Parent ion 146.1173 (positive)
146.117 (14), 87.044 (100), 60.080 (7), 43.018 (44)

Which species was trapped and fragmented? [M]+
Give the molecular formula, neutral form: C7H16NO2+
To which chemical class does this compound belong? Quaternary ammonium salts
Biosynthetic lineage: Fatty acids / Fatty esters
Structure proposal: CC(=O)OCC[N+](C)(C)C
Proposed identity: acetylcholine
Known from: Homo sapiens
Instrument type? Orbitrap ID-X
Collision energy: stepped or merged NCE 20/30/60
